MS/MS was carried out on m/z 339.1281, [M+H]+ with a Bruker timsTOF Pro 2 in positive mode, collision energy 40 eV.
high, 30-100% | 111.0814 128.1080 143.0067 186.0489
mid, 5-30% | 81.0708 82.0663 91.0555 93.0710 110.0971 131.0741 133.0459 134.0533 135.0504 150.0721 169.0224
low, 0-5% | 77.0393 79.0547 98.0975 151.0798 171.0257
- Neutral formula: C17H20ClFN2O2
- State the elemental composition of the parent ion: C17H21ClFN2O2+
- Product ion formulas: 186.0489 C9H10ClFN+, 169.0224 C9H7ClF+, 150.0721 C9H9FN+, 143.0067 C7H5ClF+, 134.0533 C9H7F+, 128.1080 C7H14NO+, 111.0814 C7H11O+, 81.0708 C6H9+
- Which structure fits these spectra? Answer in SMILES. O=C(NC1CC1c1c(F)cccc1Cl)NC1CC12CCOCC2
